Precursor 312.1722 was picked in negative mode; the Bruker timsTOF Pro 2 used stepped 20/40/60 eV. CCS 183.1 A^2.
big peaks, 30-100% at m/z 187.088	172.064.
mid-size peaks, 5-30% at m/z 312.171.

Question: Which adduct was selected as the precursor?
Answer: [M-H]-
Question: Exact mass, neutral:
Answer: 313.1790
Question: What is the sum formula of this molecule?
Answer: C18H23N3O2
Question: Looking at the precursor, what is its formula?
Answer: C18H22N3O2-
Question: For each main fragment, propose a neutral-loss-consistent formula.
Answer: 187.088 C11H11N2O-, 172.064 C10H8N2O-
Question: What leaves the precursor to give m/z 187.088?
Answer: C7H11NO
Question: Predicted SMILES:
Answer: CCc1ccc2nc(CC(=O)NC3CCCCC3)[nH]c(=O)c2c1
